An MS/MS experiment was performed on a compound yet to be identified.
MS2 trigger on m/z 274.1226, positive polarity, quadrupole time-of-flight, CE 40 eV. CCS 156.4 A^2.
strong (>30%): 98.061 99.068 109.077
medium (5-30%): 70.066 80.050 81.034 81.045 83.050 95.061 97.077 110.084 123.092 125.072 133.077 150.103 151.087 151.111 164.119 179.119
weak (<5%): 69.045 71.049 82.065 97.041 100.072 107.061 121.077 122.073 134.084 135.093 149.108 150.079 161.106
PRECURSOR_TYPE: [M+H]+
Neutral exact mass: 273.1147
Key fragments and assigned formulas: 109.077 C6H9N2+; 99.068 C5H9NO+; 98.061 C5H8NO+
Write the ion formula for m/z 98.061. C5H8NO+
Formula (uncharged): C11H19N3O3S
From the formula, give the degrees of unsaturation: 4
Does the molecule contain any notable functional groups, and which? sulfonamide; pyrazole
Substance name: N-[(2R,3S)-2-(1-ethyl-1H-pyrazol-4-yl)oxan-3-yl]methanesulfonamide
Structure, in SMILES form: CCn1cc(C2OCCCC2NS(C)(=O)=O)cn1
